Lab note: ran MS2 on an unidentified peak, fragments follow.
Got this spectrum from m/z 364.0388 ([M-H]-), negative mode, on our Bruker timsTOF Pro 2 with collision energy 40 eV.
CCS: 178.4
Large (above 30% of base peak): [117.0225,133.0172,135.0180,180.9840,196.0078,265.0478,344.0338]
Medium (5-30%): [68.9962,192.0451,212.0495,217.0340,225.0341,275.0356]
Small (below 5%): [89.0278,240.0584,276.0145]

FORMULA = C13H11F4N3O3S
NAME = N-(2-fluoro-5-methanesulfonylphenyl)-2-[3-(trifluoromethyl)-1H-pyrazol-1-yl]acetamide
SMILES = CS(=O)(=O)c1ccc(F)c(NC(=O)Cn2ccc(C(F)(F)F)n2)c1
